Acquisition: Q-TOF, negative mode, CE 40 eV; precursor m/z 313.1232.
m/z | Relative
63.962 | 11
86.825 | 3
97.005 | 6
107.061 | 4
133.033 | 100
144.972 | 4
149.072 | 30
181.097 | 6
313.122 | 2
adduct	[M-H]-
formula	C14H22N2O4S
smiles	COC1(c2noc(CS(=O)(=O)C3CCCC3)n2)CCCC1
